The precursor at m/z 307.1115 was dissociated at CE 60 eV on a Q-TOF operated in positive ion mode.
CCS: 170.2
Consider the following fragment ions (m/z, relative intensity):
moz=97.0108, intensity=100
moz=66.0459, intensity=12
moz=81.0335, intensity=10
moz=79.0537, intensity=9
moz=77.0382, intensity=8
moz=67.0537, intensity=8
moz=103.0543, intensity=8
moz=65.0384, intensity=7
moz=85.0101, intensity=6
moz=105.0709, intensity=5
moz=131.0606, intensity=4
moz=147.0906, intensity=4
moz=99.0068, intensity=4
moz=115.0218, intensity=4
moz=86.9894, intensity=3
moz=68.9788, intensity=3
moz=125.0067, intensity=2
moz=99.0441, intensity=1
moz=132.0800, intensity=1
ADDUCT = [M+H]+
PRECURSOR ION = C15H19N2O3S+
DIAGNOSTIC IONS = 77.0382 = phenyl
FORMULA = C15H18N2O3S
SMILES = O=S1(=O)CCCC1Cc1nc(-c2ccc(CC)cc2)no1
